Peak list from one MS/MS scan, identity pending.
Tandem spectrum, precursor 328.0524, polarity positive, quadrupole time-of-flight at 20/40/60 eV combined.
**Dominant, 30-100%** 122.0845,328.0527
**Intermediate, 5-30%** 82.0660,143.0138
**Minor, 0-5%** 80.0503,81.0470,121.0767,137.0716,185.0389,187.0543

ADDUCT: [M+H]+
FORMULA: C13H14ClN3O3S
SMILES: O=S(=O)(Nc1cc(O)ccc1Cl)c1cnc2n1CCCC2
